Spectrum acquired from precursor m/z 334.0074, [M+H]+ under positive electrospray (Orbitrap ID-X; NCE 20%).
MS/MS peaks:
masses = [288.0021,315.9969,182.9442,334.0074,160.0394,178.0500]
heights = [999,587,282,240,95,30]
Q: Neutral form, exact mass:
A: 333.0001
Q: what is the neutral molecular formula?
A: C15H12BrNO3
Q: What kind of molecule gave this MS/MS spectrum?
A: Benzene and substituted derivatives / Benzophenones
Q: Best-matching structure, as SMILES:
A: Nc1c(CC(=O)O)cccc1C(=O)c1ccc(Br)cc1
Q: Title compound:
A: Bromfenac
